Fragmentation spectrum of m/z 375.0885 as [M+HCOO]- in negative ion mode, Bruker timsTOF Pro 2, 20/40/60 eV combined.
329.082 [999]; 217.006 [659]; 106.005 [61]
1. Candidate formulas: C13H16ClFN4O3 (+2.4 ppm), C16H15ClN4O2 (+5.9 ppm), C12H17F3O7 (-7.1 ppm), C10H20ClFN4O3S (-7.8 ppm), C12H13F3N6S (+8.6 ppm); 84 CHNOPSFCl formulas within 10 ppm
2. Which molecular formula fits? C16H15ClN4O2
3. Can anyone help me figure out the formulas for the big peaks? 329.082 C16H14ClN4O2-, 106.005 C4N3O-
4. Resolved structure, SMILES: N#Cc1nc(-c2ccc(Cl)cc2)oc1N1CCC(C(N)=O)CC1
